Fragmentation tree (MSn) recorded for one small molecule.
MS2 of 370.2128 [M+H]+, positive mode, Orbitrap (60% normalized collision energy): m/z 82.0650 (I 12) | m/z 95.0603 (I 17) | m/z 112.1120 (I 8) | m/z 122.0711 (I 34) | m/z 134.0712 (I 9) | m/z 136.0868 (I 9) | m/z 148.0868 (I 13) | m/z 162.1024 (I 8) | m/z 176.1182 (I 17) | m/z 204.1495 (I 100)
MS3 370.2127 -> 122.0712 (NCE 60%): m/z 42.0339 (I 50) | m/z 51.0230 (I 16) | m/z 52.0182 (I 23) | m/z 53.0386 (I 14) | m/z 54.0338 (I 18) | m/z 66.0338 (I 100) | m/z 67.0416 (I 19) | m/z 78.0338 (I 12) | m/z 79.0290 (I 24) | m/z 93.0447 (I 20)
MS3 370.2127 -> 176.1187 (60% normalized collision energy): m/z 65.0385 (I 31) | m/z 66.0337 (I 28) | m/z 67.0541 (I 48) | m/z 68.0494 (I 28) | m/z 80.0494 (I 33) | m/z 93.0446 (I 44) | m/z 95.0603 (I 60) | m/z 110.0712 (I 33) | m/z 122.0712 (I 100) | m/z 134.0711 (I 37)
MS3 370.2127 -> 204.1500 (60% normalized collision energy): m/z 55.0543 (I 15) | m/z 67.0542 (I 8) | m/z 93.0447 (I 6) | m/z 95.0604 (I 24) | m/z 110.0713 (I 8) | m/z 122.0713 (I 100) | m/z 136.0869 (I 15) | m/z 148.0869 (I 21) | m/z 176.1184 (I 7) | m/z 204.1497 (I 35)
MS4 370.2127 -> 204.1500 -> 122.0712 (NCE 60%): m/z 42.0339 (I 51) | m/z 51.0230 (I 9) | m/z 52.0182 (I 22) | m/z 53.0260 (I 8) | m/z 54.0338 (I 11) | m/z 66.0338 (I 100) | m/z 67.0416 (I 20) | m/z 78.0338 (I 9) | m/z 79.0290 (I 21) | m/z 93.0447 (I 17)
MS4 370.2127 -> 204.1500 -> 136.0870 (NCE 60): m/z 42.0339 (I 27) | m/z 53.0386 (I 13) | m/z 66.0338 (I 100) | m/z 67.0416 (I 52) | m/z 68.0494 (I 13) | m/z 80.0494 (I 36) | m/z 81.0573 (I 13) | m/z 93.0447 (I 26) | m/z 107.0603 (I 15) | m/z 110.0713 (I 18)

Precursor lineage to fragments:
C21H28N3O3+ -(C15H20O3)-> C6H8N3+
C21H28N3O3+ -(C11H14O3)-> C10H14N3+
C21H28N3O3+ -(C9H10O3)-> C12H18N3+ -(C6H10)-> C6H8N3+
C21H28N3O3+ -(C9H10O3)-> C12H18N3+ -(C5H8)-> C7H10N3+
{"formula": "C21H27N3O3", "name": "Pirodavir", "smiles": "CCOC(=O)c1ccc(OCCC2CCN(c3ccc(C)nn3)CC2)cc1"}
